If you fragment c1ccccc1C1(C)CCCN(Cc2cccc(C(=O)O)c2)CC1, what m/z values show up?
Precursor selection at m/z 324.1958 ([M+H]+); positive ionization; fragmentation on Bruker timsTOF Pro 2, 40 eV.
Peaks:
79.054 2 C6H7+
91.055 4 C7H7+
107.049 3 C7H7O+
117.070 3 C9H9+
135.045 100 C8H7O2+
145.102 10 C11H13+
188.144 5 C13H18N+
324.196 8 C21H26NO2+
Ion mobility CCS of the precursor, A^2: 184.3
